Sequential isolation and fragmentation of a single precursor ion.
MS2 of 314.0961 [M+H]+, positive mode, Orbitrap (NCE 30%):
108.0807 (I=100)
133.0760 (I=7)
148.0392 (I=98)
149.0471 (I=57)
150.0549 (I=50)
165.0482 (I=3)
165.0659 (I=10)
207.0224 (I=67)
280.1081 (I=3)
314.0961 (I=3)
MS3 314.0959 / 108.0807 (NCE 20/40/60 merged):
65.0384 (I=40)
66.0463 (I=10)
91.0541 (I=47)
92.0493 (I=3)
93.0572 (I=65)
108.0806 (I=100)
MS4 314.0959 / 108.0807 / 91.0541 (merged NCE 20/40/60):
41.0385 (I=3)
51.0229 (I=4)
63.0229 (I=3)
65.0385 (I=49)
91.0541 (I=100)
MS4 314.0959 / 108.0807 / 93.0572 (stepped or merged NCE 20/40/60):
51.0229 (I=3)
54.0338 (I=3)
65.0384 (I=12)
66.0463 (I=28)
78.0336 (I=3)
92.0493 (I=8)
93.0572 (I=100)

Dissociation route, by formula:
C16H16N3O2S+, minus C9H6N2O2S gives C7H10N+, minus H3N gives C7H7+
C16H16N3O2S+, minus C9H6N2O2S gives C7H10N+, minus CH3 gives C6H7N+
- Give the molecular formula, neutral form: C16H15N3O2S
- Can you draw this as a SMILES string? c1(NC(=S)NN=Cc2ccc3c(c2)OCO3)cccc(C)c1
